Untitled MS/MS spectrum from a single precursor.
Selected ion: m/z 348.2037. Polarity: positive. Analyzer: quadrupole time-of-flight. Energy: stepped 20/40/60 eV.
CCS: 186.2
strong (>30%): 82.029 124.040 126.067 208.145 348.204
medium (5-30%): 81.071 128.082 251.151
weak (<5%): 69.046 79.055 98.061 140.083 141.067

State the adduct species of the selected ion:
[M+H]+
Monoisotopic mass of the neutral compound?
347.1957
Formula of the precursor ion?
C17H26N5O3+
Assign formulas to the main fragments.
208.145 C11H18N3O+, 126.067 C5H8N3O+, 124.040 C6H6NO2+
m/z 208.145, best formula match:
C11H18N3O+
Neutral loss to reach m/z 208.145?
C6H8N2O2
Predicted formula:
C17H25N5O3
Anyone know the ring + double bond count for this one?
8
Structural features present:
amide
Proposed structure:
Cc1noc(C)c1C(=O)NC1CCCCC1Cc1nn(C)c(=O)n1C
